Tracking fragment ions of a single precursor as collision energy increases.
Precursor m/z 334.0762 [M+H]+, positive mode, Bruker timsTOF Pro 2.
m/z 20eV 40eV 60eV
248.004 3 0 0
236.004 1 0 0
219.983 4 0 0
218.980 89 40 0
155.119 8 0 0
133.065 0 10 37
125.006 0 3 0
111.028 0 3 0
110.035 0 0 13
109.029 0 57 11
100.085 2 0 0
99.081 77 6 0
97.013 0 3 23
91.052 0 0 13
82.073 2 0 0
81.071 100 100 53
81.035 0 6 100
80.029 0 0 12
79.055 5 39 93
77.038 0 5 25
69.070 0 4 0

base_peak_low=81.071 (C6H9+); base_peak_high=81.035 (C5H5O+)
fragments	218.980 C7H7O4S2+, 99.081 C6H11O+, 81.071 C6H9+, 81.035 C5H5O+, 79.055 C6H7+, 77.038 C6H5+
formula	C13H19NO5S2
smiles	CS(=O)(=O)c1ccccc1S(=O)(=O)NC1CCCOCC1
